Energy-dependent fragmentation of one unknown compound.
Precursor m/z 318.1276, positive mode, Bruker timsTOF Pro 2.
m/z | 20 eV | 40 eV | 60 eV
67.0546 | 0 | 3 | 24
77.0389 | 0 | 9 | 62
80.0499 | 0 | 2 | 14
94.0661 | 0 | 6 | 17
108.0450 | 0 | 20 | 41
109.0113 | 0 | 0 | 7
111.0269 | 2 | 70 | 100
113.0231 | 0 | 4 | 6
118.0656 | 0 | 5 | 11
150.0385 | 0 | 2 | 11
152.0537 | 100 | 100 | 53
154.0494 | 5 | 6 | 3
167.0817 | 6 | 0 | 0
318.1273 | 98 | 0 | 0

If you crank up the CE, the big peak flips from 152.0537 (C8H10NS+) to 111.0269 (C6H7S+).
adduct	[M+H]+
fragments	152.0537 C8H10NS+; 150.0385 C8H8NS+; 111.0269 C6H7S+; 108.0450 C6H6NO+; 94.0661 C6H8N+; 80.0499 C5H6N+; 77.0389 C6H5+; 67.0546 C5H7+
formula	C16H19N3O2S
smiles	Cc1cc(O)nc(C(=O)N(C)C2CCCc3nc(C)sc32)c1
